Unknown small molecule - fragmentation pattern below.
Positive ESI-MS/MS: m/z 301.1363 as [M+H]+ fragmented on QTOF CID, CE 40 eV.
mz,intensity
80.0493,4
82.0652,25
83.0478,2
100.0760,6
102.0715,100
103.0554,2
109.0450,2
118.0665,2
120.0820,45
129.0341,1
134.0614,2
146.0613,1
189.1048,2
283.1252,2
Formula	C14H18F2N2O3
Smiles	O=C(NCCOc1ccccc1F)N1CC(F)CC1CO
